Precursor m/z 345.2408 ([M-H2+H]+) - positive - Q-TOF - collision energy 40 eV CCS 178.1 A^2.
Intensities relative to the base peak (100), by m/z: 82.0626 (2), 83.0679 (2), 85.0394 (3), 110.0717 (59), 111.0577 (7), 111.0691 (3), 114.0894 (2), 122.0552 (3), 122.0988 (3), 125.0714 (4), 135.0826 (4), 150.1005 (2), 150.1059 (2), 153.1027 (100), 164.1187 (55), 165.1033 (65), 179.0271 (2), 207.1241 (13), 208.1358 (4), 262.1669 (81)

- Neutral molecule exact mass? 346.2481
- Top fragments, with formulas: 165.1033 C9H13N2O+, 153.1027 C8H13N2O+, 125.0714 C6H9N2O+, 111.0577 C5H7N2O+, 110.0717 C5H8N3+
- formula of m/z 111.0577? C5H7N2O+
- Give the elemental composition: C18H30N6O
- In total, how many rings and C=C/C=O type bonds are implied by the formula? 7
- Which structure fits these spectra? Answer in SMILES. CC(C)C(NC(=O)NC1CCN(CC2CC2)C1)c1nnc2n1CCC2
